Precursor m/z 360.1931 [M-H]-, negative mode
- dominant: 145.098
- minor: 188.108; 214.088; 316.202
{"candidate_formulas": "C19H27N3O4 (+0.6 ppm), C19H33ClFNS (-0.7 ppm), C13H28N7O3P (+3.5 ppm), C18H30F2NO2P (+6.0 ppm); 36 CHNOPSFCl formulas within 10 ppm", "formula": "C19H27N3O4", "fragments": "316.202 C18H26N3O2-, 214.088 C13H12NO2-, 145.098 C6H13N2O2-", "smiles": "Cc1ccc(N2CCC(C(=O)N(CCN(C)C)CC(=O)O)C2=O)cc1C", "instrument": "Bruker timsTOF Pro 2", "collision_energy": "40 eV", "ccs": "213.7"}
